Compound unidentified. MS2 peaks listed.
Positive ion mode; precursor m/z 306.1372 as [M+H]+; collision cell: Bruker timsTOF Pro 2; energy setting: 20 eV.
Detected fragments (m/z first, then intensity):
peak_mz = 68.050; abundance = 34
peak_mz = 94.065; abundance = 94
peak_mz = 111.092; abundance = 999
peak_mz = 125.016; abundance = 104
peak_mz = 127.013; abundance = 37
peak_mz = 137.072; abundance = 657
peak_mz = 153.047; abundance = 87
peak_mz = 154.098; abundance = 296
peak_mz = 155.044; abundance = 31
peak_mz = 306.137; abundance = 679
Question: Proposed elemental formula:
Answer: C16H20ClN3O
Question: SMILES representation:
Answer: CC(Cc1ccccc1Cl)NC(=O)N1CCC(C#N)CC1
Question: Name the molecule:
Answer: N-[1-(2-chlorophenyl)propan-2-yl]-4-cyanopiperidine-1-carboxamide
